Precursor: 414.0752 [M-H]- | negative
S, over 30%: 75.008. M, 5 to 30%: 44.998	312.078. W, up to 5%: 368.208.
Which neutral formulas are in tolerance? C20H18FN3O2S2 (+0.1 ppm), C21H18ClNO6 (+0.5 ppm), C11H16ClF2N7O6 (+1.5 ppm); 116 CHNOPSFCl formulas within 5 ppm. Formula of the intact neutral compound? C21H18ClNO6. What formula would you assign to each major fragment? 312.078 C18H15ClNO2-; 75.008 C2H3O3-; 44.998 CHO2-. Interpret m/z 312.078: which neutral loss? C3H2O4. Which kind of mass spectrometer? Orbitrap ID-X. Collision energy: NCE 20.
